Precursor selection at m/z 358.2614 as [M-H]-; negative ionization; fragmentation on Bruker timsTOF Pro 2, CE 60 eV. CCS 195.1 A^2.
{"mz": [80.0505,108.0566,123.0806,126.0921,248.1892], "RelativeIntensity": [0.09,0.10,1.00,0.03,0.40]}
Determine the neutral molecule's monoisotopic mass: 359.2685
Determine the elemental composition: C20H33N5O
Which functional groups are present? amide, tertiary amine, piperidine, piperazine
Structure, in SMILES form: CC(C)c1nc(CN2C3CCCC2CN(C(=O)CCC2(C)CC2)C3)n[nH]1
